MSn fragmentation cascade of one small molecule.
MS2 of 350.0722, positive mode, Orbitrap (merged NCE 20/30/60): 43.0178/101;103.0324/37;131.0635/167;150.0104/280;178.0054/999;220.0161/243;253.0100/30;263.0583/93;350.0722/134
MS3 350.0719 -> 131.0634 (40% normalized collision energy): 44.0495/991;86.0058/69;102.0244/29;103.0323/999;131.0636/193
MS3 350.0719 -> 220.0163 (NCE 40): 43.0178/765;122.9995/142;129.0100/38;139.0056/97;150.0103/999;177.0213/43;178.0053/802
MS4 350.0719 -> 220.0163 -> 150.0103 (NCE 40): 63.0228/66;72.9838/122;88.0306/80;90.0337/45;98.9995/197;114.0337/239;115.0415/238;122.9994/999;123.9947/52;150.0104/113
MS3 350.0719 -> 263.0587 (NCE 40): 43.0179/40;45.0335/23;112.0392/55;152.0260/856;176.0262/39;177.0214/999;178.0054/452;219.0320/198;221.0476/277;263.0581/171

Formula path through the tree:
C16H17ClN3O2S+ -(C11H6ClNO2)-> C5H11N2S+
C16H17ClN3O2S+ -(C5H10N2S)-> C11H7ClNO2+ -(C3H2O2)-> C8H5ClN+
C16H17ClN3O2S+ -(C3H5NS)-> C13H12ClN2O2+
ADDUCT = [M+H]+
FORMULA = C16H16ClN3O2S
SMILES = CCSC1=NCCN1C(=O)c1c(-c2ccccc2Cl)noc1C
